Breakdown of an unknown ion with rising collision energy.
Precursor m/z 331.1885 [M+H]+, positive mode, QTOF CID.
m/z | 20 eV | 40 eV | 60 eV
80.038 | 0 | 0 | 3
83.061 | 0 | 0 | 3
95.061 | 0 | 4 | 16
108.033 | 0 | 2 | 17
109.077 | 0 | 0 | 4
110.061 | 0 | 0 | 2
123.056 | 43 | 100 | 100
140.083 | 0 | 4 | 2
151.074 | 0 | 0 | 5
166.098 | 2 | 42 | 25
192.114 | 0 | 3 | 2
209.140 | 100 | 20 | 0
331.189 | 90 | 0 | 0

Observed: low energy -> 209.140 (C10H17N4O+) base peak; high energy -> 123.056 (C6H7N2O+) base peak.
FRAGMENTS: 209.140 C10H17N4O+, 166.098 C8H12N3O+, 123.056 C6H7N2O+, 95.061 C5H7N2+
FORMULA: C16H22N6O2
SMILES: CCc1[nH]ncc1C(=O)N1CCN(c2nc(C)cc(OC)n2)CC1
